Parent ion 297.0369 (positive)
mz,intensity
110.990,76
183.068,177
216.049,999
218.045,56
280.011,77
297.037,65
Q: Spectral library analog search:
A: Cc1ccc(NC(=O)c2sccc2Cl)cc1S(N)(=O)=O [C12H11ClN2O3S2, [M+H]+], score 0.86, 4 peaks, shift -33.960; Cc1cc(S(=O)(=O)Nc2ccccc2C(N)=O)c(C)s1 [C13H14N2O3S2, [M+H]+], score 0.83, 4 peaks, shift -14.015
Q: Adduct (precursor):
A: [M+H]+
Q: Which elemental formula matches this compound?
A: C12H12N2O3S2
Q: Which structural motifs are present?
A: amide, sulfonamide, benzene ring, thiophene
Q: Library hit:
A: N-(4-methyl-3-sulfamoylphenyl)thiophene-3-carboxamide
Q: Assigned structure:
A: Cc1ccc(NC(=O)c2ccsc2)cc1S(N)(=O)=O
Q: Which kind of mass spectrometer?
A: Bruker timsTOF Pro 2
Q: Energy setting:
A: 20 eV
Q: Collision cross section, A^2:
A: 168.9
